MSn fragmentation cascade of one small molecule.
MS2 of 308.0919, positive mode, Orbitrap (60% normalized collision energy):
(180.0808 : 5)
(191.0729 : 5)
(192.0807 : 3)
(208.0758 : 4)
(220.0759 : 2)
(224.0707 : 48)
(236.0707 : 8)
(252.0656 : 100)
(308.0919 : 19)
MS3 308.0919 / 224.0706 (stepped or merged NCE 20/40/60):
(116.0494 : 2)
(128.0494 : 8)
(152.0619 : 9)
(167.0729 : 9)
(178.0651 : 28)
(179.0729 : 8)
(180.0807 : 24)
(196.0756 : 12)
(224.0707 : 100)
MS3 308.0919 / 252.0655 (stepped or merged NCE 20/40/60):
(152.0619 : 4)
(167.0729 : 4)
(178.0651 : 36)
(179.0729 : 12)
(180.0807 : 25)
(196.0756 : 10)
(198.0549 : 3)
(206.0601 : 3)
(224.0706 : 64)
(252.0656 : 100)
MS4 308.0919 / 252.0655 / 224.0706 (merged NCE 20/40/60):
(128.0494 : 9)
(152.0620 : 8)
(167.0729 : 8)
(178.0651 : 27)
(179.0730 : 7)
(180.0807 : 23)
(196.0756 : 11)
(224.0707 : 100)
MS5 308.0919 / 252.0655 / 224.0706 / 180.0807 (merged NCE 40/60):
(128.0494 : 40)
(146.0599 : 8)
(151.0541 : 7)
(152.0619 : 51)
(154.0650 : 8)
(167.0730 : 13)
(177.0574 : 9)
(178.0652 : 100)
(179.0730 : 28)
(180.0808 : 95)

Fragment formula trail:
C18H14NO4+, minus C3H4O gives C15H10NO3+, minus CO gives C14H10NO2+, minus CO2 gives C13H10N+
adduct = [M+H]+
formula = C18H13NO4
smiles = n1c(-c2ccc3c(c2)OCCO3)cc(C(=O)O)c2ccccc12
